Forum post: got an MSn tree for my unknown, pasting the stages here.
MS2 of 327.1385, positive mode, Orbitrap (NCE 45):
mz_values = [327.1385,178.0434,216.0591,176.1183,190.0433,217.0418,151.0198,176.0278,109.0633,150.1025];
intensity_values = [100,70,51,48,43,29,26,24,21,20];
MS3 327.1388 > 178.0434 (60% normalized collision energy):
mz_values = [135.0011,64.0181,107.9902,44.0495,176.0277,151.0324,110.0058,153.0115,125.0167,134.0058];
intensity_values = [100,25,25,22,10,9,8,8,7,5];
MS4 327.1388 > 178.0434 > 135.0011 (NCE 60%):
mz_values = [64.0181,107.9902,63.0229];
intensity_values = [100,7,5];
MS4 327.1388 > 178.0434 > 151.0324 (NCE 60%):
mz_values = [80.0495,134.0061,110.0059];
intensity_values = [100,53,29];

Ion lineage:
C16H19N6S+ -(C8H11N3)-> C8H8N3S+ -(C2H5N)-> C6H3N2S+
C16H19N6S+ -(C8H11N3)-> C8H8N3S+ -(CHN)-> C7H7N2S+
1. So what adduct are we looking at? [M+H]+
2. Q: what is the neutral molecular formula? C16H18N6S
3. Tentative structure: c1nc(N2CCC(c3nncn3C3CC3)CC2)c2ccsc2n1
